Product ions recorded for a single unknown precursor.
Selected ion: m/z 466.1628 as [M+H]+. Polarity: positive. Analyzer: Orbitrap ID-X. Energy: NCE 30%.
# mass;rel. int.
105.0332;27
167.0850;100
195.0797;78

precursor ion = C29H24NO5+
diagnostic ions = 105.0332 = benzoyl
formula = C29H23NO5
groups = ester; imide; ketone; benzene ring
smiles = O=C(OC(C(=O)c1ccccc1)c1ccccc1)c1cccc(N2C(=O)C3CC=CCC3C2=O)c1
